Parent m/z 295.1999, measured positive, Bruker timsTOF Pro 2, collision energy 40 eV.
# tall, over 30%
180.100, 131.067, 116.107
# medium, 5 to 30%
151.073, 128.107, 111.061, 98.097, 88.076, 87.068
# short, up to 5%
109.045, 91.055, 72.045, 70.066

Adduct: [M+H]+
Neutral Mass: 294.1919
Precursor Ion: C14H26F3N2O+
Fragments: 180.100 C8H13F3N+, 131.067 C7H9F2+, 116.107 C6H14NO+, 98.097 C6H12N+, 88.076 C4H10NO+
Formula: C14H25F3N2O
Rdbe: 2
Groups: amide, secondary amine, trifluoromethyl
Smiles: O=C(NCC)C(C)(C)CNC1CCCC(C(F)(F)F)C1
